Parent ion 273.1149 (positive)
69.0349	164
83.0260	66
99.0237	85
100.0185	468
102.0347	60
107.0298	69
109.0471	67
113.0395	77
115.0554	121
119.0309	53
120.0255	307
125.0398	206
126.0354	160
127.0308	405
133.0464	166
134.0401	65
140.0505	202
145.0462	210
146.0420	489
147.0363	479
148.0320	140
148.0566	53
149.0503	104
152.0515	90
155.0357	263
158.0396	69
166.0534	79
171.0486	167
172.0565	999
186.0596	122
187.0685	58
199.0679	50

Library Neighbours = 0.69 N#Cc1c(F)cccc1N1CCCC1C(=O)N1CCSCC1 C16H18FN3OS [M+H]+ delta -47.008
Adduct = [M+H]+
Neutral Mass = 272.1073
Candidate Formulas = C14H13FN4O (+1.0 ppm), C7H21N4O3PS (+1.6 ppm), C9H22ClN2O3P (+7.2 ppm), C9H16N6O2S (+7.6 ppm); 28 CHNOPSFCl formulas within 10 ppm
Formula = C14H13FN4O
Fragments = 172.0565 C11H7FN+, 147.0363 C8H4FN2+, 146.0420 C9H5FN+, 120.0255 C7H3FN+, 100.0185 C7H2N+
Rdbe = 10
Smiles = Cc1noc(C2CCN(c3cccc(F)c3C#N)C2)n1
Name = 2-fluoro-6-[3-(3-methyl-1,2,4-oxadiazol-5-yl)pyrrolidin-1-yl]benzonitrile
Instrument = Bruker timsTOF Pro 2
Collision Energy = 60 eV
Ccs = 154.5
